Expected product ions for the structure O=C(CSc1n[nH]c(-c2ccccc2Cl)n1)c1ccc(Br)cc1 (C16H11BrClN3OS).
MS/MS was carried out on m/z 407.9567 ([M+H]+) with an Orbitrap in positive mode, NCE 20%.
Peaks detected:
<peaks>
407.9566|1.00
251.9991|0.02
224.0044|0.09
212.0042|0.02
182.9440|0.03
180.0322|0.03
</peaks>
